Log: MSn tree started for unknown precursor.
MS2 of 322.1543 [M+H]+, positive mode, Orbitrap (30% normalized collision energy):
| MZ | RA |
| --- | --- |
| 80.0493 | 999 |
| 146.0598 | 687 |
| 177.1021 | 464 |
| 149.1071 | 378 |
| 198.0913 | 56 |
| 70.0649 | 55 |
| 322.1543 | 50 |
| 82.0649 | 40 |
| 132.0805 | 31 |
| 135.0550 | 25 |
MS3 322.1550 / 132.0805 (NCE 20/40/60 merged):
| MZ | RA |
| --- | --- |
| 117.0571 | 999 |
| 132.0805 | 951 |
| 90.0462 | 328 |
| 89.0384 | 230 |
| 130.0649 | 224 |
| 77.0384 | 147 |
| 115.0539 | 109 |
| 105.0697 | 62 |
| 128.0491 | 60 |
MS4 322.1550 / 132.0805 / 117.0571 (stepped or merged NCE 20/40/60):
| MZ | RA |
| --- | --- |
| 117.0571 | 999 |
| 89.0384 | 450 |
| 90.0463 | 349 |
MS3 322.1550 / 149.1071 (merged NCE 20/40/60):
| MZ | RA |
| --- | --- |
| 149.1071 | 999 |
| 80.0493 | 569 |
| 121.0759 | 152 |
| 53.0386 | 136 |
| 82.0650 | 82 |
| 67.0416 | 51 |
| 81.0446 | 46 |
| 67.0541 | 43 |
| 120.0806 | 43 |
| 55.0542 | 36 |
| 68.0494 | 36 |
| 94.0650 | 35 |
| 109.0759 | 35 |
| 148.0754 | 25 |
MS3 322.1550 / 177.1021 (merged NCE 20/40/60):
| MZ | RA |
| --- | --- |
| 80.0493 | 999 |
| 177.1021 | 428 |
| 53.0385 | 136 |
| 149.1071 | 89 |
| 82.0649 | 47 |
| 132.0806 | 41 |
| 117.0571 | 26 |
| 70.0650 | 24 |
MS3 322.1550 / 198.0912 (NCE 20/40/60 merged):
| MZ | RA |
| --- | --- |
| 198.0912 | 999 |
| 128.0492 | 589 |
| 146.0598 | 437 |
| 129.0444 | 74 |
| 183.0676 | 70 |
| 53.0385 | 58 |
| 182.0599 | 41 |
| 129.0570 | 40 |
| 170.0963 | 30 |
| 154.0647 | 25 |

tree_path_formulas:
C19H20N3O2+, minus C10H10N2O2 gives C9H10N+, minus CH3 gives C8H7N+
C19H20N3O2+, minus C10H7NO2 gives C9H13N2+
C19H20N3O2+, minus C9H7NO gives C10H13N2O+
C19H20N3O2+, minus C6H8N2O gives C13H12NO+
Formula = C19H19N3O2
Smiles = c1cccn1CC(=O)N1CCC(Oc2ccc3ccccc3n2)C1
Name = 2-(1H-pyrrol-1-yl)-1-(3-(quinolin-2-yloxy)pyrrolidin-1-yl)ethanone
